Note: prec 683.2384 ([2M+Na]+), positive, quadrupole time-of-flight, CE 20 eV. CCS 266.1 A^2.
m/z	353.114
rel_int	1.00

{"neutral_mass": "330.1241", "formula": "C15H15FN6O2", "rdbe": "11"}
